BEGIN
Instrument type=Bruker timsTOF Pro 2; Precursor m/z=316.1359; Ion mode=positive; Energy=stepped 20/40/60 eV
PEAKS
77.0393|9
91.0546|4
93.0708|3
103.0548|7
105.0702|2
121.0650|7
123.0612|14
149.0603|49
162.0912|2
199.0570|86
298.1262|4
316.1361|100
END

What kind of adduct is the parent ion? [M+H]+. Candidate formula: C15H19F2NO4. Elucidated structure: Cc1cc(C(=O)N(C)C2COCC2O)cc(C)c1OC(F)F.
